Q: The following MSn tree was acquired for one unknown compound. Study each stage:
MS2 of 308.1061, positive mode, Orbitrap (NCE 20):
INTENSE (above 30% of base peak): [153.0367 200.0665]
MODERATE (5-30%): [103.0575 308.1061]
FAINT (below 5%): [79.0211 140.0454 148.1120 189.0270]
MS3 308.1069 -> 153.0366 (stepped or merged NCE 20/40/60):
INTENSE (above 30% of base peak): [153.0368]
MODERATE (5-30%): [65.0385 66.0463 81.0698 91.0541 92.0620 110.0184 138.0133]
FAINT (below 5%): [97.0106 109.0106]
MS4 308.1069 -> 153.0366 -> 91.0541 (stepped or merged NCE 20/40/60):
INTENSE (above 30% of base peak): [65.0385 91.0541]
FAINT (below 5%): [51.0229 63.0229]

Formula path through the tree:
C14H18N3O3S+ -(C6H9N3O2)-> C8H9OS+ -(CH2OS)-> C7H7+
Question: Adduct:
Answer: [M+H]+
Question: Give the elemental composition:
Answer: C14H17N3O3S
Question: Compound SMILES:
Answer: CCc1sc(C(=O)N2CCN3C(=O)NC(=O)C3C2)cc1C
